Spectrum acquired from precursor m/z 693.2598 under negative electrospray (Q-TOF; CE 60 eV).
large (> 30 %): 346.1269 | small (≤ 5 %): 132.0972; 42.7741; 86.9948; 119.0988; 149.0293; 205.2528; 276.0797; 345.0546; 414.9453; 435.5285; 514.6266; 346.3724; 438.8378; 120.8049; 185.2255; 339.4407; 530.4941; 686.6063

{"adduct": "[2M-H]-", "neutral_mass": "347.1333", "formula": "C19H19F2NO3", "groups": "amide, phenol, alcohol, benzene ring, aryl fluoride", "name": "3,5-difluoro-4-hydroxy-N-({8-hydroxypentacyclo[5.4.0.0^{2,6}.0^{3,10}.0^{5,9}]undecan-8-yl}methyl)benzamide", "smiles": "O=C(NCC1(O)C2C3CC4C5C3CC2C5C41)c1cc(F)c(O)c(F)c1"}
